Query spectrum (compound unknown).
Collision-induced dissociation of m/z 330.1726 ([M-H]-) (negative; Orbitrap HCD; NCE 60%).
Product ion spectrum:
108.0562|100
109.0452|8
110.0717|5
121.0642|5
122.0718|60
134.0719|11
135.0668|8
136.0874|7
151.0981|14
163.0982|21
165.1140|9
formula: C17H22FN5O
smiles: C1CN(CC(=O)NCc2ccc(C)c(F)c2)CC1c1n[nH]c(C)n1
